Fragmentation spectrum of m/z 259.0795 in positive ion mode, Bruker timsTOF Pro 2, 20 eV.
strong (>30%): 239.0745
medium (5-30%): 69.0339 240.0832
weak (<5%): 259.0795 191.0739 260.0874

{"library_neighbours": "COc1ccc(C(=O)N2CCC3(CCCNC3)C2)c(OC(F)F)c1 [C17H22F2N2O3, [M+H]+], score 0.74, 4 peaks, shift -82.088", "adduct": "[M+H-CH3OH]+", "candidate_formulas": "C9H18N6OS2 (+0.3 ppm), C11H13F3N4O2 (-2.1 ppm), C10H20F2O5S (-5.2 ppm), C9H15FN6O2S (+8.0 ppm), C9H19FO9 (-9.9 ppm); 39 CHNOPSFCl formulas within 10 ppm", "formula": "C11H13F3N4O2", "fragments": "240.0832 C10H10F2N4O+; 239.0745 C10H9F2N4O+", "rdbe": "6", "name": "5-(2-methoxypropan-2-yl)-3-[1-methyl-3-(trifluoromethyl)-1H-pyrazol-4-yl]-1,2,4-oxadiazole", "smiles": "COC(C)(C)c1nc(-c2cn(C)nc2C(F)(F)F)no1"}
